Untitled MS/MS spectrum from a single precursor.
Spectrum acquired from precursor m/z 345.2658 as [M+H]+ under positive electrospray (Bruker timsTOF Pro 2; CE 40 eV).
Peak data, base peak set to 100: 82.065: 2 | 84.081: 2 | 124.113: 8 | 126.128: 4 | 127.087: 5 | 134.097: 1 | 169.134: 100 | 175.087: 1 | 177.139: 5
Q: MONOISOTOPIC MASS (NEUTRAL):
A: 344.2576
Q: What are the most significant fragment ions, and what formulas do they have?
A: 177.139 C11H17N2+, 169.134 C9H17N2O+, 127.087 C6H11N2O+, 126.128 C8H16N+, 124.113 C8H14N+
Q: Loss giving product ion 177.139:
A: C9H16N2O
Q: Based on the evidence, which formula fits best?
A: C20H32N4O
Q: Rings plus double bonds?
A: 7
Q: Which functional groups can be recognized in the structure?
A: tertiary amine, aniline nitrogen, urea, benzene ring, pyrrolidine
Q: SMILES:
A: CCCN1CCC(CNC(=O)N2CCCN(c3ccccc3)CC2)C1
Q: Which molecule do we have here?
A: 4-phenyl-N-[(1-propylpyrrolidin-3-yl)methyl]-1,4-diazepane-1-carboxamide
